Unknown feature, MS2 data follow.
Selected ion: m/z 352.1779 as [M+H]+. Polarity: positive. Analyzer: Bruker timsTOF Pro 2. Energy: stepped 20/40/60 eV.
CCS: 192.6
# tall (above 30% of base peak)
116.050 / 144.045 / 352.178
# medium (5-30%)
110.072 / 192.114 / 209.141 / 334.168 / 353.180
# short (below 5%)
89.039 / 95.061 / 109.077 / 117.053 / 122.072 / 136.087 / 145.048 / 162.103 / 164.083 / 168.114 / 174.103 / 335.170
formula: C19H21N5O2
smiles: Cc1nccc(NC2COCCC2NC(=O)c2ccc3cc[nH]c3c2)n1
